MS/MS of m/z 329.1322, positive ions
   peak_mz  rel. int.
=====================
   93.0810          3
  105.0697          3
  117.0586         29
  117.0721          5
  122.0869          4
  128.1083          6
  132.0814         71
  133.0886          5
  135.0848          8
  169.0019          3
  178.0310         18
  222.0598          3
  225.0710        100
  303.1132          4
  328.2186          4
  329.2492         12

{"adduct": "[M+H]+", "neutral_mass": "328.1245", "formula": "C18H20N2O2S", "smiles": "O=S(=O)(N1CCc2ccccc2C1)N1CCC1c1ccccc1", "instrument": "Bruker timsTOF Pro 2", "collision_energy": "stepped 20/40/60 eV", "ccs": "247.0"}
